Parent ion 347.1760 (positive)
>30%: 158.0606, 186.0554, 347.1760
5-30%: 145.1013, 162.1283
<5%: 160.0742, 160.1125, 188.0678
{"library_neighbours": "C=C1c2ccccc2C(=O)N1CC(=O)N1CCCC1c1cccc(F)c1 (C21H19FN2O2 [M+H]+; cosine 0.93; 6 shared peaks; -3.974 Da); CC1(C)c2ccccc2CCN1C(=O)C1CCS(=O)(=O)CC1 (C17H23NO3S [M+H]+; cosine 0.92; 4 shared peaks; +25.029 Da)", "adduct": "[M+H]+", "neutral_mass": "346.1681", "candidate_formulas": "C19H23FN2O3 (-1.6 ppm), C22H22N2O2 (+1.7 ppm), C12H29ClFN4O2P (-3.9 ppm), C17H22F4N2O (+5.5 ppm), C15H19FN8O (+6.2 ppm); 56 CHNOPSFCl formulas within 10 ppm", "formula": "C22H22N2O2", "fragments": "186.0554 C11H8NO2+; 162.1283 C11H16N+; 158.0606 C10H8NO+", "smiles": "C=C1c2ccccc2C(=O)N1CC(=O)N1CCCC1c1cccc(C)c1", "name": "3-methylidene-2-{2-[2-(3-methylphenyl)pyrrolidin-1-yl]-2-oxoethyl}-2,3-dihydro-1H-isoindol-1-one", "instrument": "Bruker timsTOF Pro 2", "collision_energy": "20 eV", "ccs": "180.9"}
